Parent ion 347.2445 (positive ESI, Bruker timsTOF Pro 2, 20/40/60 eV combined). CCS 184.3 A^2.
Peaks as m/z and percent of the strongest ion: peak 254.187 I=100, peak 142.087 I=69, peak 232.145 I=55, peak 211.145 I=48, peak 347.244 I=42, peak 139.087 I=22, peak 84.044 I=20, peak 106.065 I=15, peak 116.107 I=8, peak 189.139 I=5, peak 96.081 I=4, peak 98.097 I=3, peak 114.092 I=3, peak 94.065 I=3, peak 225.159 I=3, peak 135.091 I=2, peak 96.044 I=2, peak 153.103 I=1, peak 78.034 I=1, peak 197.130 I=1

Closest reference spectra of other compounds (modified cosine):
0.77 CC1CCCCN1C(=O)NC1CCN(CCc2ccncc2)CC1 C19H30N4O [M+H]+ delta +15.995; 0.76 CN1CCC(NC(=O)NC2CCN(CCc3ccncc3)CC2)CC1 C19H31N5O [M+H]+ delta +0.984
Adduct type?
[M+H]+
Candidate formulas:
C19H30N4O2 (+1.0 ppm), C16H31FN4O3 (-2.3 ppm), C16H34N4O2S (-8.7 ppm); 16 CHNOPSFCl formulas within 10 ppm
From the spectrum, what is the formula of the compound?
C19H30N4O2
Can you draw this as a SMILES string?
CC1CN(C(=O)NC2CCN(CCc3ccncc3)CC2)CC(C)O1
